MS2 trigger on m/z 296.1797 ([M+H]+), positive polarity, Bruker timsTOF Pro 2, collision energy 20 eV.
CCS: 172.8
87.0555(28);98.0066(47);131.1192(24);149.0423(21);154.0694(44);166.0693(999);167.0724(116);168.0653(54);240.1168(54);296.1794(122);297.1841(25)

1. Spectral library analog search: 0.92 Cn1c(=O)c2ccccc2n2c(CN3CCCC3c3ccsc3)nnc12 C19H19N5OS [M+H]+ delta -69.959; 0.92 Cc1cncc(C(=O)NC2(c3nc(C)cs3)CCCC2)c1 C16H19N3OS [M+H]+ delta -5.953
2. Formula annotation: C15H25N3OS
3. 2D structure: CC(C)(C)N(CC(N)=O)Cc1cnc(C2CCCC2)s1
